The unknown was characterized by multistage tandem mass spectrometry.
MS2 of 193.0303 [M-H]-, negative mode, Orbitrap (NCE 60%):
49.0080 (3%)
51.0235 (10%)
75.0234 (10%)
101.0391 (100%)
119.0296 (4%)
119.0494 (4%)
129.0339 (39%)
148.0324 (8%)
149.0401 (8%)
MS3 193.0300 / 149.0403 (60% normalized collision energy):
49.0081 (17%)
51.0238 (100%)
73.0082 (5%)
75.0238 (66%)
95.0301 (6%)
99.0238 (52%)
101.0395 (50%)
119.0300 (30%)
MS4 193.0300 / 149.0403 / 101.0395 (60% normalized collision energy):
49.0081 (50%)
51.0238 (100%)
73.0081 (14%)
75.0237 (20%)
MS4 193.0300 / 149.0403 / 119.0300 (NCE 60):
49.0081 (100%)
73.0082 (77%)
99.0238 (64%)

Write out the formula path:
C10H6FO3-, minus CO2 gives C9H6FO-, minus CHFO gives C8H5-
C10H6FO3-, minus CO2 gives C9H6FO-, minus CH2O gives C8H4F-
Neutral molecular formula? C10H7FO3
Structure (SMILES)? O=C(O)Cc1coc2cc(F)ccc12
Identity: 2-(6-fluoro-1-benzofuran-3-yl)acetic acid
